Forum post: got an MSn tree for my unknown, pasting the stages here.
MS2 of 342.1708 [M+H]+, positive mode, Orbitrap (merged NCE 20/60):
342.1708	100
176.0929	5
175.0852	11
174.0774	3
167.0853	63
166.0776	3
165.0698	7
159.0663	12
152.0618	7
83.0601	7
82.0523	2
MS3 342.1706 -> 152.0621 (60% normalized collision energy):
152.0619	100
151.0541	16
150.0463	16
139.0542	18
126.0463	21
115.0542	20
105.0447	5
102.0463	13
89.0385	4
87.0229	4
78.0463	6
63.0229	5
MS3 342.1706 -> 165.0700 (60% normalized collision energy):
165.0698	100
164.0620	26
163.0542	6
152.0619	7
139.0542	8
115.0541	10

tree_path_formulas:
C21H20N5+ -(C8H11N5)-> C13H9+
- What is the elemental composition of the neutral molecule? C21H19N5
- SMILES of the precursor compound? Cc1nccn1-c1cc(NC(c2ccccc2)c2ccccc2)ncn1
